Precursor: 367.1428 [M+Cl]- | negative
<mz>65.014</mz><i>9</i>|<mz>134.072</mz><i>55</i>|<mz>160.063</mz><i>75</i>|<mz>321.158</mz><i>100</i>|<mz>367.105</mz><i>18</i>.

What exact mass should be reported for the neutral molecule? 332.1736
Empirical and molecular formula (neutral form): C18H24N2O4
Annotated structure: Cc1c(C)c2ccc(OCC(=O)NCCN(C)C)c(C)c2oc1=O
Instrument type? Orbitrap ID-X, MSn scans merged into one pseudo-MS2
Collision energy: stepped or merged NCE 15/20/40/60
